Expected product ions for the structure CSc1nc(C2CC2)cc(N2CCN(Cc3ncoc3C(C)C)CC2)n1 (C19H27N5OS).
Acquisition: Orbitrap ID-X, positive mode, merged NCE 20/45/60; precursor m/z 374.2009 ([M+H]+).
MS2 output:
m/e  norm. int. (%)
43.0178  6
54.0337  5
79.0540  6
82.0285  15
96.0442  7
96.0806  6
97.0646  5
124.0755  45
208.0902  24
234.1059  4
251.1325  22
374.2004  100
